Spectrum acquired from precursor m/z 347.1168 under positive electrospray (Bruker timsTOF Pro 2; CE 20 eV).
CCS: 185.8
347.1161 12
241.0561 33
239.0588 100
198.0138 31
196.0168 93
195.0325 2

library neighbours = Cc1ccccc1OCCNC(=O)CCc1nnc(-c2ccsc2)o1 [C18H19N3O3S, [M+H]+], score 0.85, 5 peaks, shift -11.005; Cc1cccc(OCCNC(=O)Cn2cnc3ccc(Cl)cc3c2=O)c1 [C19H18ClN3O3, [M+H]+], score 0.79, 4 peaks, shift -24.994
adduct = [M+H]+
neutral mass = 346.1084
formula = C18H19ClN2O3
fragments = 239.0588 C11H12ClN2O2+; 196.0168 C9H7ClNO2+
smiles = CC(=O)Nc1ccc(Cl)c(C(=O)NCCOc2ccc(C)cc2)c1
name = 2-chloro-5-acetamido-N-[2-(4-methylphenoxy)ethyl]benzamide
